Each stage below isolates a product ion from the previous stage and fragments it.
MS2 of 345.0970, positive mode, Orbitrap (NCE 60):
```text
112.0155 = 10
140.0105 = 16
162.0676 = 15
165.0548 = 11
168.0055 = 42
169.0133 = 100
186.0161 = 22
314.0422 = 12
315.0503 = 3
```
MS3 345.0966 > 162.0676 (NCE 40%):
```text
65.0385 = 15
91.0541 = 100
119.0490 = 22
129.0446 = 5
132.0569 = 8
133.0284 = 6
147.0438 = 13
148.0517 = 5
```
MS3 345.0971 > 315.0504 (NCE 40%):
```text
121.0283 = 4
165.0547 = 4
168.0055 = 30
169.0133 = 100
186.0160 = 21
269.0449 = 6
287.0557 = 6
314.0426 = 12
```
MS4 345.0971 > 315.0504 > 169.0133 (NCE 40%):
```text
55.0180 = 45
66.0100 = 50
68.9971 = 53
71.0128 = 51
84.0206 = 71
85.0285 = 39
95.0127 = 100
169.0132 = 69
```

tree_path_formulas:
C18H17O7+ -(C2H6)-> C16H11O7+
Fragmented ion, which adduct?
[M+H]+
Formula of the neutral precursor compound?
C18H16O7
NPClassifier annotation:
Shikimates and Phenylpropanoids > Flavonoids > Flavones
What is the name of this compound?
Eupatilin
Top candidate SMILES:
c1cc(OC)c(OC)cc1-c1cc(=O)c2c(O)c(OC)c(O)cc2o1
